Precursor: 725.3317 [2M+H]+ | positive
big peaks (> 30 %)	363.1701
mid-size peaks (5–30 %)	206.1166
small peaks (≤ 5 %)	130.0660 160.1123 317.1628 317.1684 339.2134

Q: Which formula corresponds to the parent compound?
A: C22H22N2O3
Q: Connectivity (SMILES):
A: O=C(Cc1c[nH]c2ccccc12)N1CCC(C(=O)O)(c2ccccc2)CC1
Q: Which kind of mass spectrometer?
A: Bruker timsTOF Pro 2
Q: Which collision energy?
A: 40 eV
Q: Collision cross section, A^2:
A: 269.0
